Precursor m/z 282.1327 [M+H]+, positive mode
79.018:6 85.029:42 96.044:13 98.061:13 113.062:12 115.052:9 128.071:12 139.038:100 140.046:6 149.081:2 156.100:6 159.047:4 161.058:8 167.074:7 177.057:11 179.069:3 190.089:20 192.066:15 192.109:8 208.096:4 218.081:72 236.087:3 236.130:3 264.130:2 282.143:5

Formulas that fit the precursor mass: C14H19NO5 (-3.2 ppm), C12H18F3NO3 (+5.5 ppm), C18H19NS (+5.7 ppm), C15H23NS2 (-6.3 ppm), C11H20FNO6 (-7.3 ppm); 17 CHNOPSFCl formulas within 10 ppm. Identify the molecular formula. C14H19NO5. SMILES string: CCOC1CC1C(=O)N(C)Cc1cc(C(=O)O)c(C)o1. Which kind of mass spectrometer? Bruker timsTOF Pro 2. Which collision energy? 20 eV. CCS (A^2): 166.1.
